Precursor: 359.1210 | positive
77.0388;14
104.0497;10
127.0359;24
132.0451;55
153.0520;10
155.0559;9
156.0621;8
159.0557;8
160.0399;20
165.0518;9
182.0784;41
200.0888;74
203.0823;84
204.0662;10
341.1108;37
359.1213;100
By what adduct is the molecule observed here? [M+H]+
Formula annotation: C19H16F2N2O3
Interpreted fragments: 341.1108 C19H15F2N2O2+; 200.0888 C10H12F2NO+; 182.0784 C10H10F2N+; 127.0359 C7H5F2+; 77.0388 C6H5+
Deduced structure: O=C(Cc1noc2ccccc12)N1CCOC(c2ccc(F)cc2F)C1
MS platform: Bruker timsTOF Pro 2
Which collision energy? stepped 20/40/60 eV
Collision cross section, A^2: 182.0
